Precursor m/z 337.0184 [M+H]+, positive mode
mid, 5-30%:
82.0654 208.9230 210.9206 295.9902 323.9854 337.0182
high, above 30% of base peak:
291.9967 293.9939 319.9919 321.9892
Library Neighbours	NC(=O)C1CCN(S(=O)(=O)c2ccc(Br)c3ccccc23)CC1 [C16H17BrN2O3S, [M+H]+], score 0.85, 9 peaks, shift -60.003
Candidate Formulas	C9H17ClO7S2 (+2.1 ppm), C12H14Cl2N2O3S (+2.7 ppm), C18H6ClFN2O2 (+2.8 ppm), C11H2F6N4O2 (+8.7 ppm), C8HF5N8O2 (-9.3 ppm); 122 CHNOPSFCl formulas within 10 ppm
Formula	C12H14Cl2N2O3S
Neutral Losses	H3N (ammonia) to 319.9919; CH3NO (formamide (or NH3 + CO)) to 291.9967
Smiles	CC1CN(S(=O)(=O)c2ccc(Cl)c(Cl)c2)CC1C(N)=O
Instrument	Bruker timsTOF Pro 2
Collision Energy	20 eV
Ccs	171.5
